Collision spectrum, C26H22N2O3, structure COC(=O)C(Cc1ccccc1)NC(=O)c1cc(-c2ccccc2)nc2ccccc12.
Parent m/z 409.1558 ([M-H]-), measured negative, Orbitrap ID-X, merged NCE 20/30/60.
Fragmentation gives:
41.998 [72]
72.992 [42]
116.050 [67]
189.042 [185]
203.072 [32]
204.065 [51]
204.080 [306]
216.080 [29]
230.083 [37]
241.075 [323]
242.083 [148]
243.091 [52]
258.078 [42]
259.086 [114]
287.081 [58]
318.099 [185]
333.138 [377]
349.132 [30]
377.128 [999]
409.154 [296]
